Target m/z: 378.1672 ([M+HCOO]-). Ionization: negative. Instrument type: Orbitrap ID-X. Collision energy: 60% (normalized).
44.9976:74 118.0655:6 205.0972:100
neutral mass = 333.1689
formula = C17H23N3O4
fragments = 44.9976 CHO2-
rdbe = 8
smiles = COC(=O)N1CCc2ccc(NC(=O)NC3CCOCC3)cc2C1
